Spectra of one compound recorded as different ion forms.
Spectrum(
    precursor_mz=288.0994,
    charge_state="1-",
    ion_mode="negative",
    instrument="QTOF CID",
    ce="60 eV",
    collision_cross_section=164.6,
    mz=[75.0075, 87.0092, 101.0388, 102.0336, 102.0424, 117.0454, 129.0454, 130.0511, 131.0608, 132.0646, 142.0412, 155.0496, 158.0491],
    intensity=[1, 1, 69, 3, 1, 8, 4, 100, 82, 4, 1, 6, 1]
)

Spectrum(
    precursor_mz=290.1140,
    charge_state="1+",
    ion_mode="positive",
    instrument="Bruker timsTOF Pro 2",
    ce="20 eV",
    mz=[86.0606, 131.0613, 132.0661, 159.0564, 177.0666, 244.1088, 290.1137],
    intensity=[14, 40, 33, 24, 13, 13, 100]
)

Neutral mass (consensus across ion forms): 289.1067 from 288.0994 as [M-H]-; 289.1067 from 290.1140 as [M+H]+
Question: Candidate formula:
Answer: C14H15N3O4
Question: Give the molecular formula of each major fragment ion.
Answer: from the [M+H]+ precursor, 244.1088 C13H14N3O2+, 159.0564 C9H7N2O+, 132.0661 C5H10NO3+, 131.0613 C8H7N2+, 86.0606 C4H8NO+
Question: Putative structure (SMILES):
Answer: c1ccc2c(CC(=O)N3CCOC(C(=O)O)C3)n[nH]c2c1
